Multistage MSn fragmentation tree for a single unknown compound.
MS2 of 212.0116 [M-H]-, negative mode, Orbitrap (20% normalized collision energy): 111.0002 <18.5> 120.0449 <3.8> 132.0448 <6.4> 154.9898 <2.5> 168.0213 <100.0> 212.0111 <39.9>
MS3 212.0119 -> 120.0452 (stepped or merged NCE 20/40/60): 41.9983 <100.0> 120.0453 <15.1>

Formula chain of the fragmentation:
C9H7ClNO3- -(C2HClO2)-> C7H6NO-
What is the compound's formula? C9H8ClNO3. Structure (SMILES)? O=C(O)CNC(=O)c1cccc(Cl)c1.
